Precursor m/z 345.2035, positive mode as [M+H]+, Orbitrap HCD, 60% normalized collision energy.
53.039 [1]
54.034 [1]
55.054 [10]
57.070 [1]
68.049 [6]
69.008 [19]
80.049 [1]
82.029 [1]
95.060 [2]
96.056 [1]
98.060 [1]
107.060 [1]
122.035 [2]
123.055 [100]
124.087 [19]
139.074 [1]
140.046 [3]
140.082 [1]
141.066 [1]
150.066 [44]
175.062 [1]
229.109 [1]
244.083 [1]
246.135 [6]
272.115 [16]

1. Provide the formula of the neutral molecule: C17H24N6O2
2. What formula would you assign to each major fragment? 272.115 C13H14N5O2+; 246.135 C12H16N5O+; 150.066 C7H8N3O+; 124.087 C6H10N3+; 123.055 C6H7N2O+; 68.049 C4H6N+; 55.054 C4H7+
3. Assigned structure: Cc1nc(-n2nc(C3CC3)cc2NC(=O)NC(C)(C)C)[nH]c(=O)c1C
